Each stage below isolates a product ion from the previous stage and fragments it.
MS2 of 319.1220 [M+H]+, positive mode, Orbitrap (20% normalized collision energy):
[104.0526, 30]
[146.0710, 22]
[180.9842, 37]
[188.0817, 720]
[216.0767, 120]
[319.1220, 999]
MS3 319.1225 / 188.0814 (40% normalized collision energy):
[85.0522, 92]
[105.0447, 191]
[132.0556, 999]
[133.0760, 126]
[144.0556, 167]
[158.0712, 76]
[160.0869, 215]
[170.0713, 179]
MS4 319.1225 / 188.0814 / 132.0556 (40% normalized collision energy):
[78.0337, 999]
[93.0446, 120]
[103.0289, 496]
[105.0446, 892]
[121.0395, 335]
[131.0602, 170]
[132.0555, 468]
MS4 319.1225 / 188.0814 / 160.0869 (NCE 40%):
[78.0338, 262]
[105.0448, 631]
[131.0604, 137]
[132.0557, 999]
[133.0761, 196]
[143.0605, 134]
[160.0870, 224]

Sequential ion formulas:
C15H19N4O2S+, minus C5H9NOS gives C10H10N3O+, minus C3H4O gives C7H6N3+
C15H19N4O2S+, minus C5H9NOS gives C10H10N3O+, minus CO gives C9H10N3+
Formula	C15H18N4O2S
Smiles	N#Cc1cccnc1N1CCOC(C(=O)N2CCSCC2)C1
